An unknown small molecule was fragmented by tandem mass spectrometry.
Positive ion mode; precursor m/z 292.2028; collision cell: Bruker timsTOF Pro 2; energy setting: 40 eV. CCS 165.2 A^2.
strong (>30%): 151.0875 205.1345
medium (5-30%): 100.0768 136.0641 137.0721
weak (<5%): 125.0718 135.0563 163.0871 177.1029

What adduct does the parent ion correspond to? [M+H]+. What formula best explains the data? C16H25N3O2. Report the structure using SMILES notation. COc1cccnc1N1CCCC(CN2CCOCC2)C1. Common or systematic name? 4-{[(3R)-1-(3-methoxypyridin-2-yl)piperidin-3-yl]methyl}morpholine.
